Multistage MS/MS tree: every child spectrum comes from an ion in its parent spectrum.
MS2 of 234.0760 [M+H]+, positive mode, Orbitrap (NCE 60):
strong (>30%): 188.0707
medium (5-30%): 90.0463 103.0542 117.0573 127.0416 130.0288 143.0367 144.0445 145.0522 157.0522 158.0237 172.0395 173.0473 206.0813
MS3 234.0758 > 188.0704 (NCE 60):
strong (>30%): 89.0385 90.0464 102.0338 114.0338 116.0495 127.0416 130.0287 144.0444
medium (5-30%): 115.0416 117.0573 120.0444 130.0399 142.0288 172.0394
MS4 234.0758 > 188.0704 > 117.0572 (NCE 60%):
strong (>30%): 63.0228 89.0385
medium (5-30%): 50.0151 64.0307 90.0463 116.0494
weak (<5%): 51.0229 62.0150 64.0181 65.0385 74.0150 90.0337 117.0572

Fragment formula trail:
C12H12NO4+ -(CH2O2)-> C11H10NO2+
State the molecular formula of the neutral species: C12H11NO4. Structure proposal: COc1cc2ccc(C(=O)O)nc2cc1OC.
